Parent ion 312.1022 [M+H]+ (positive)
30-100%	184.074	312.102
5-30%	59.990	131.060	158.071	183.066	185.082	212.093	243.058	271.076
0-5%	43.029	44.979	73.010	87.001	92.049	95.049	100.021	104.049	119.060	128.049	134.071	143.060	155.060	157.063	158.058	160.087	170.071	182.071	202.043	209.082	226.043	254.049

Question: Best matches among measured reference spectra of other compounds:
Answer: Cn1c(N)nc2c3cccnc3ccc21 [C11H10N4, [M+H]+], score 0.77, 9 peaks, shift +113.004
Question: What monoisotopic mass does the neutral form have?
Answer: 311.0953
Question: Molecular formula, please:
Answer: C14H13N7S
Question: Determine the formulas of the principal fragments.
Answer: 271.076 C12H11N6S+; 243.058 C11H9N5S+; 158.071 C9H8N3+; 157.063 C9H7N3+; 128.049 C9H6N+
Question: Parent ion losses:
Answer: C2H3N (acetonitrile) to 271.076
Question: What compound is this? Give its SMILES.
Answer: CC1=Nn2c(nnc2-c2cnn(-c3ccccc3)c2N)SC1
Question: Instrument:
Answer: Orbitrap ID-X
Question: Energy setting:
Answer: NCE 20/45/60 merged
